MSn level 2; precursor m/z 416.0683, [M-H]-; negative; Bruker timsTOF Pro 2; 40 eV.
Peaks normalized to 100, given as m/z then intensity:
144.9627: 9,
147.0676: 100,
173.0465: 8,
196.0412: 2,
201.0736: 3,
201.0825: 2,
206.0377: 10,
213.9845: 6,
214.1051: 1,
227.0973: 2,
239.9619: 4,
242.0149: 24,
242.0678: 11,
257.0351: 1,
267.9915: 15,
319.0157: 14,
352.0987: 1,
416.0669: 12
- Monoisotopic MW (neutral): 417.0759
- Annotated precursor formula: C19H16Cl2N5O2-
- Fragmentation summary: 242.0678 C11H8N5O2-; 242.0149 C11H10Cl2NO-; 147.0676 C7H7N4-
- How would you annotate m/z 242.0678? C11H8N5O2-
- Product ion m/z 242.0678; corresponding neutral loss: C8H8Cl2
- Determine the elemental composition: C19H17Cl2N5O2
- Double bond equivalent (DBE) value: 13
- Does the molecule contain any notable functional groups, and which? amide; benzene ring; pyridine; pyrrolidine; aryl chloride
- Can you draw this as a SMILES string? Clc1cc(C(=O)N2CCCC2C(=O)Nc2ccc3nc(C)nn3c2)ccc1Cl
